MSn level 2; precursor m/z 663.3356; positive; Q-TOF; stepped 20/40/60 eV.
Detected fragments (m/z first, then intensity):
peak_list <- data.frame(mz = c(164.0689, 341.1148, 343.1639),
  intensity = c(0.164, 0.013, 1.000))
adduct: [2M+Na]+
formula: C17H24N2O4
smiles: OC1(C(=O)N(C)Cc2ccc(OC)cc2)CCCN(C(C)=O)C1
